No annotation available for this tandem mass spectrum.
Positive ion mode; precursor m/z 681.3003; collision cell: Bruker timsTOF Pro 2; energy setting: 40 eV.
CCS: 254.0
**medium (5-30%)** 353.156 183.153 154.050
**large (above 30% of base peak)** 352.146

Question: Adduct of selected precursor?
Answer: [2M+Na]+
Question: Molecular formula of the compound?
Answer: C18H23N3OS
Question: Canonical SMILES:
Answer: CC(NC(=O)c1cccc(CN(C)C)c1)c1csc(C2CC2)n1
